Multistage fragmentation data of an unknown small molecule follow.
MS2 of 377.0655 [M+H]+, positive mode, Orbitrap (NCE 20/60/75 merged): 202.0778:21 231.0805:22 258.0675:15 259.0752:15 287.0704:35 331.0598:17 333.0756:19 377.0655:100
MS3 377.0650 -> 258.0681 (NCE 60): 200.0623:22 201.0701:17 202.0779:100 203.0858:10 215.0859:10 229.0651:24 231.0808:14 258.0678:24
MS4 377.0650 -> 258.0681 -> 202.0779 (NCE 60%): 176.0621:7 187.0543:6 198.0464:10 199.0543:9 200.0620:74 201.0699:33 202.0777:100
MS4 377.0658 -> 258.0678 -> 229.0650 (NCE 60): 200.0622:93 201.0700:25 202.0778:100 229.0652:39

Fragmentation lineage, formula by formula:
C21H13O7+ -(C3H3O5)-> C18H10O2+ -(C2O2)-> C16H10+
C21H13O7+ -(C3H3O5)-> C18H10O2+ -(CHO)-> C17H9O+
Formula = C21H12O7
Smiles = O=C(O)c1ccc2c(c1)C1(OC2=O)c2ccc(O)cc2Oc2cc(O)ccc21
Name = 6-Carboxyfluorescein
